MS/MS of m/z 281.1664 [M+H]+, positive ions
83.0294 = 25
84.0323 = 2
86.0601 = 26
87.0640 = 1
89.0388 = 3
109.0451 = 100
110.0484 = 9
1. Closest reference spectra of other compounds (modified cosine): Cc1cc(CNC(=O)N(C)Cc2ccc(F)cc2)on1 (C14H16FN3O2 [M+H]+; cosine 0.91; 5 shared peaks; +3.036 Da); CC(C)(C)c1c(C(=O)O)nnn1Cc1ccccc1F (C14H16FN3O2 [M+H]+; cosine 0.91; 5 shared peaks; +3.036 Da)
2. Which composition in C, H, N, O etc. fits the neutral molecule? C15H21FN2O2
3. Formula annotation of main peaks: 109.0451 C7H6F+, 86.0601 C4H8NO+
4. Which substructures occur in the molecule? amide; tertiary amine; benzene ring; morpholine; aryl fluoride
5. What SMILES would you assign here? CC(CCc1cccc(F)c1)N1CCOC(C(N)=O)C1
6. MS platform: Bruker timsTOF Pro 2
7. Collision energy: 60 eV
8. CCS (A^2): 158.9
